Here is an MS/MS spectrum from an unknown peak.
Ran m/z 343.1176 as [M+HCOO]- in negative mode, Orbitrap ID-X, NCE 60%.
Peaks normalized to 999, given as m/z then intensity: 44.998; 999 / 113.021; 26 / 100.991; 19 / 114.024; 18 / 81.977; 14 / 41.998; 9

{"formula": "C13H19ClN4O2", "smiles": "c1(Cl)cnn(CC2CC(O)C(NC(=O)N3CCC3)C2)c1"}
